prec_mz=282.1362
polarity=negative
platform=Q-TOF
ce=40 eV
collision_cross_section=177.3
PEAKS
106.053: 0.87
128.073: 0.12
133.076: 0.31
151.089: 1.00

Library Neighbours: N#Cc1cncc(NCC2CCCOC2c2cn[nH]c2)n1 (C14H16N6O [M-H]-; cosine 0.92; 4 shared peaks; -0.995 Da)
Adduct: [M-H]-
Candidate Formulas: C15H17N5O (+0.6 ppm), C14H21NO5 (+5.3 ppm), C9H22ClN5O3 (+8.3 ppm), C10H23FN3O3P (-9.3 ppm); 17 CHNOPSFCl formulas within 10 ppm
Formula: C15H17N5O
Precursor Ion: C15H16N5O-
Smiles: N#Cc1ncccc1NCC1CCCOC1c1cn[nH]c1
Name: 3-({[(2R,3S)-2-(1H-pyrazol-4-yl)oxan-3-yl]methyl}amino)pyridine-2-carbonitrile
